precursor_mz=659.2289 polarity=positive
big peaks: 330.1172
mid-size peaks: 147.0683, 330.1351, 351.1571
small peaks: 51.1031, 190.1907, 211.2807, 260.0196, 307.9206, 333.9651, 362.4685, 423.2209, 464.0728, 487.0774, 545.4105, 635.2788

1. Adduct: [2M+H]+
2. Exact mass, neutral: 329.1100
3. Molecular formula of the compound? C13H14F3N5O2
4. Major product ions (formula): 330.1172 C13H15F3N5O2+
5. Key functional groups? amide; alcohol; benzene ring; trifluoromethyl
6. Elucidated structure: CN(CC(O)C(F)(F)F)C(=O)Cn1nnc(-c2ccccc2)n1
7. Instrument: Bruker timsTOF Pro 2
8. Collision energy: 40 eV
9. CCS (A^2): 235.1
